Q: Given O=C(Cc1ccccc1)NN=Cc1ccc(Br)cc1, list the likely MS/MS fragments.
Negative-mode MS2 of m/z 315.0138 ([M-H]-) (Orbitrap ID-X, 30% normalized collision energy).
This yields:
m_z = [196.9710, 78.9183, 117.0339, 315.0129, 41.9980, 194.9442, 91.0547, 168.9650, 116.0499];
abundance = [100.0, 53.9, 41.6, 15.7, 7.7, 6.4, 6.3, 5.6, 4.3];
